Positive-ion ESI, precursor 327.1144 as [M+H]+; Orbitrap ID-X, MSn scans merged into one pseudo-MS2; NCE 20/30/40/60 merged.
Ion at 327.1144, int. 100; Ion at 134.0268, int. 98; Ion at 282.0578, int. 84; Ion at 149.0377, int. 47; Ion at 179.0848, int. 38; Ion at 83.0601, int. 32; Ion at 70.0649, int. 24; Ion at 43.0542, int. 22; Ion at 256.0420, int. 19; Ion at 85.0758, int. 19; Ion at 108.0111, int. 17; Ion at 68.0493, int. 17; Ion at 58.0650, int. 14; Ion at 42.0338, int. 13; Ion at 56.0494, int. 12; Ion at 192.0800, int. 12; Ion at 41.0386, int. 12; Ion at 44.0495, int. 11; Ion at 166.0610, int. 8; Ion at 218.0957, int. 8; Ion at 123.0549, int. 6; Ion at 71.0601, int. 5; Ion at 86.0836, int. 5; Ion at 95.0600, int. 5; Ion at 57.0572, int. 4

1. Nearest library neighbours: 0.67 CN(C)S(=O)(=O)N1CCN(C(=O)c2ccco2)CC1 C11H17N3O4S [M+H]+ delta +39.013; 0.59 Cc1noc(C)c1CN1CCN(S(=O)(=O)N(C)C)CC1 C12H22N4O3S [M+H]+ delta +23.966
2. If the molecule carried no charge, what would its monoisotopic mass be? 326.1082
3. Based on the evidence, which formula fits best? C10H22N4O4S2
4. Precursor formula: C10H23N4O4S2+
5. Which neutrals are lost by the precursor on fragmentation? C2H7N (dimethylamine or ethylamine) to 282.0578, C4H9N (pyrrolidine) to 256.0420
6. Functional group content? sulfonamide, piperazine, pyrrolidine
7. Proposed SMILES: CN(C)S(=O)(=O)N1CCN(S(=O)(=O)N2CCCC2)CC1
